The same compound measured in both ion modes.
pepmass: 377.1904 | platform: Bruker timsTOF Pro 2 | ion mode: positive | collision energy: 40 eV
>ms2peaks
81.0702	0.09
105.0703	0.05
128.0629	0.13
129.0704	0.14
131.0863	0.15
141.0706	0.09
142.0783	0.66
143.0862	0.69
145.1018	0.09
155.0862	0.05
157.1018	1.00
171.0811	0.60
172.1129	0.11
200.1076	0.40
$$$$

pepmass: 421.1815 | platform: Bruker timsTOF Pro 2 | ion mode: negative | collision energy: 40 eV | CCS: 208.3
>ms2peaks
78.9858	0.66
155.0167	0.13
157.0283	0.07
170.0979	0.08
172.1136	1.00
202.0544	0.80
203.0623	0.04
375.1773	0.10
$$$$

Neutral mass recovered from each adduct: 376.1831 from 377.1904 as [M+H]+; 376.1833 from 421.1815 as [M+HCOO]-.
Top-ranked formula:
C20H28N2O3S
Identify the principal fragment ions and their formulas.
from the [M+H]+ precursor, 200.1076 C13H14NO+; 171.0811 C12H11O+; 157.1018 C12H13+; 143.0862 C11H11+; 142.0783 C11H10+
Structure, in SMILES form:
C1(c2cccc(C)c2)=CCN(C(=O)NC2CCC(S(C)(=O)=O)CC2)CC1
